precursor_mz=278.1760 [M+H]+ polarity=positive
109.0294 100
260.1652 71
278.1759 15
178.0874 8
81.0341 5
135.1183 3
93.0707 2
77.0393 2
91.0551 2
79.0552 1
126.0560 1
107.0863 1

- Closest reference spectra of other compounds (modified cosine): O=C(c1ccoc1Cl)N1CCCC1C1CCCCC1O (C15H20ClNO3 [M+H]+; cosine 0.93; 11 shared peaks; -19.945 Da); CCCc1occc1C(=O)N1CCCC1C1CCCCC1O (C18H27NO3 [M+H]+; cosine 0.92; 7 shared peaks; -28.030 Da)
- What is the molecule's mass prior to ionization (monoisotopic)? 277.1678
- Formula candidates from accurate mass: C9H23N7OS (+0.9 ppm), C16H23NO3 (+3.4 ppm), C14H20FN5 (-5.6 ppm), C11H21F2N5O (-9.7 ppm); 10 CHNOPSFCl formulas within 10 ppm
- What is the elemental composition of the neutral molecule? C16H23NO3
- Which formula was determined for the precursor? C16H24NO3+
- Canonical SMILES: Cc1cc(C(=O)N2CCCC2C2CCCCC2O)co1
- Instrument: Bruker timsTOF Pro 2
- Collision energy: 20/40/60 eV combined
